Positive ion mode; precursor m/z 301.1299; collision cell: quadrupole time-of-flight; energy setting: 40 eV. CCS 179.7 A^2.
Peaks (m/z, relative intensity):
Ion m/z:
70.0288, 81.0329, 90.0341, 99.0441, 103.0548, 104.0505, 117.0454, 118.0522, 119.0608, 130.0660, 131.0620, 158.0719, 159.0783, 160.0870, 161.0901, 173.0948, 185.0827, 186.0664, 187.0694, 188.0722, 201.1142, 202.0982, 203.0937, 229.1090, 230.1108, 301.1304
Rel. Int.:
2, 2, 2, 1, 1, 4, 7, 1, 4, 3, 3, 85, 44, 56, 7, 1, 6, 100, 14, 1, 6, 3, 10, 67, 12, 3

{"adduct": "[M+H]+", "fragments": "229.1090 C12H13N4O+, 203.0937 C10H11N4O+, 186.0664 C10H8N3O+, 160.0870 C9H10N3+, 158.0719 C9H8N3+", "formula": "C15H16N4O3", "smiles": "Cc1nnc(-c2ccc(C(=O)NC3CC(C(=O)O)C3)cc2)[nH]1"}
